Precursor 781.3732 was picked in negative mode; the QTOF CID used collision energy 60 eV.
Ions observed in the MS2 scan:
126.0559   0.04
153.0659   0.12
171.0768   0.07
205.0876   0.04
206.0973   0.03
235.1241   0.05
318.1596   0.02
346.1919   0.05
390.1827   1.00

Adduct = [2M-H]-
Formula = C23H25N3O3
Smiles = O=C(CN1CCCC1C(=O)O)NCC(c1ccccc1)c1c[nH]c2ccccc12
